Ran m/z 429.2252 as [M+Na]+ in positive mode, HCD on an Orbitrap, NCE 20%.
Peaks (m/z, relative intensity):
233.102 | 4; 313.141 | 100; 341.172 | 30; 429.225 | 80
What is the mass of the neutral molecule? 406.2355. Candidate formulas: C19H31ClN8 (-0.1 ppm), C23H34O6 (+1.1 ppm), C20H35FO7 (-1.7 ppm), C15H32FN8O2P (-2.5 ppm), C18H35ClN4O4 (+3.2 ppm); 31 CHNOPSFCl formulas within 5 ppm. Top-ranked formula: C23H34O6. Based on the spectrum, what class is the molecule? Prenol lipids / Terpene lactones. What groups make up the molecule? ester, lactone. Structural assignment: C=C1C(=O)OC2CC(C)=C(C(C)CCCOC(C)=O)C(OC(=O)CC(C)CC)C12.
